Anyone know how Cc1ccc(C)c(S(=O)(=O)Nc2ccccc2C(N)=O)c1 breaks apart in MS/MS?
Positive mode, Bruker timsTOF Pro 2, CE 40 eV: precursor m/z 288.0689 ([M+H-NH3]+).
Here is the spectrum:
big peaks [>30%]: 79.0544 [C6H7+]; 105.0704 [C8H9+]; 119.0370 [C7H5NO+]; 180.0810; 208.0762; 209.0834. mid-size peaks [5-30%]: 77.0387 [C6H5+]; 92.0259; 103.0546 [C8H7+]; 110.0060 [C5H4NS+]; 165.9965 [C7H4NO2S+]; 179.0728; 194.0965; 222.0918; 224.1067. small peaks [<5%]: 91.0421 [C6H5N+].
